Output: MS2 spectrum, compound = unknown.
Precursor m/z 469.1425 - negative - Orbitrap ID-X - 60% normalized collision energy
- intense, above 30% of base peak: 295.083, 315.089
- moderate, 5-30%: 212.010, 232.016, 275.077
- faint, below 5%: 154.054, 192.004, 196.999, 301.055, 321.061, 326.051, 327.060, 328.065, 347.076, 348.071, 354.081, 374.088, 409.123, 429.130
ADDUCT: [M-H]-
FORMULA: C23H21F3N6S
SMILES: N1(Cc2ccc3[nH]c(C#N)cc3c2)CCC(Nc2ncnc3sc(CC(F)(F)F)cc23)CC1
